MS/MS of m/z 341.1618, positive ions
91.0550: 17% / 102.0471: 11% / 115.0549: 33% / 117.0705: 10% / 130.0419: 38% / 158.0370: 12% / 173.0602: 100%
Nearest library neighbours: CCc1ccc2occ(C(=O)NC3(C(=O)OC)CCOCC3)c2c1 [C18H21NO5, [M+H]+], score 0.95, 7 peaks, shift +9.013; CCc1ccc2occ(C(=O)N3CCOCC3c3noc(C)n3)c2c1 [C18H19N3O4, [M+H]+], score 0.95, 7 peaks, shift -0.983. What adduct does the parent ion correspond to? [M+H]+. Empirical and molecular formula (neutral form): C18H20N4O3. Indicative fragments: 91.0550 = benzyl/tropylium. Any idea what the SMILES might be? CCc1ccc2occ(C(=O)N3CCC(n4cn[nH]c4=O)CC3)c2c1. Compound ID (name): 4-[1-(5-ethyl-1-benzofuran-3-carbonyl)piperidin-4-yl]-4,5-dihydro-1H-1,2,4-triazol-5-one. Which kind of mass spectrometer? Bruker timsTOF Pro 2. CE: 60 eV. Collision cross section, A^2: 181.9.
